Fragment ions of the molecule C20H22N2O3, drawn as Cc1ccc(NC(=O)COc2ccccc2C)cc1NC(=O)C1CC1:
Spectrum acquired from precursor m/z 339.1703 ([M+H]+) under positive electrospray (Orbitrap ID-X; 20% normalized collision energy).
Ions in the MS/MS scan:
339.1700|42(C20H23N2O3+)  321.1601|3(C20H21N2O2+)  231.1130|4(C13H15N2O2+)  203.1179|100(C12H15N2O+)  191.1178|10(C11H15N2O+)  163.0864|4(C9H11N2O+)  161.0709|4(C9H9N2O+)  121.0646|8(C8H9O+)
